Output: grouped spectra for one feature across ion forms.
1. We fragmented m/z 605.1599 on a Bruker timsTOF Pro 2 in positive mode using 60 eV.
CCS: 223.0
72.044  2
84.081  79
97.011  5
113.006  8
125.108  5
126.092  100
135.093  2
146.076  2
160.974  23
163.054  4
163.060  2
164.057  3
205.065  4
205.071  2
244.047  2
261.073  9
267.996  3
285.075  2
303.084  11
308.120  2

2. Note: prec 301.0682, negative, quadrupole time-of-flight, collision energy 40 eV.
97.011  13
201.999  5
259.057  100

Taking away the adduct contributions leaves 302.0763 from 605.1599 as [2M+H]+; 302.0755 from 301.0682 as [M-H]-.
- Anyone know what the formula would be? C12H18N2O3S2
- Exercise: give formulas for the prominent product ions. from the [2M+H]+ precursor, 261.073 C10H17N2O2S2+, 160.974 C5H5O2S2+, 126.092 C7H12NO+, 97.011 C5H5S+, 84.081 C5H10N+
- Which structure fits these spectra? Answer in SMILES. CC(=O)N1CCC(NS(=O)(=O)c2ccc(C)s2)CC1
- What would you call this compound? N-(1-acetylpiperidin-4-yl)-5-methylthiophene-2-sulfonamide
